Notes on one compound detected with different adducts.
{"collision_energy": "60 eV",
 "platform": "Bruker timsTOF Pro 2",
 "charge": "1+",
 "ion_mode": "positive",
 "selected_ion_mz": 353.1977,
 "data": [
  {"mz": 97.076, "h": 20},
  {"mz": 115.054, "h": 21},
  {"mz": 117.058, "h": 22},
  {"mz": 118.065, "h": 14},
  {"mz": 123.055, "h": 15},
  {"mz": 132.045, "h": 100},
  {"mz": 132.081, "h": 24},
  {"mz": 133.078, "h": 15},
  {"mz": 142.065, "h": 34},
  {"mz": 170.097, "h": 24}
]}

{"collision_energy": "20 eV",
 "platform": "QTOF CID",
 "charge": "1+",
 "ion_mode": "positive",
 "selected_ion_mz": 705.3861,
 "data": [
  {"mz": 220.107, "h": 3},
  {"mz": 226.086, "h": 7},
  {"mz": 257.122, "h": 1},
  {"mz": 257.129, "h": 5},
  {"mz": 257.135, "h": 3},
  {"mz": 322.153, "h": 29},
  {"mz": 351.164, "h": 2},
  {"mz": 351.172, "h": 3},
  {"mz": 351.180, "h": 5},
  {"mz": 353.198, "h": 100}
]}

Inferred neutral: 352.1904 from 353.1977 as [M+H]+; 352.1894 from 705.3861 as [2M+H]+
formula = C20H24N4O2
fragments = from the [M+H]+ precursor, 170.097 C12H12N+; 142.065 C10H8N+; 132.081 C9H10N+; 132.045 C8H6NO+; 117.058 C8H7N+
smiles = Cc1c(C2C(C(=O)N3CCCc4ccccc43)CC(=O)N2C)cnn1C
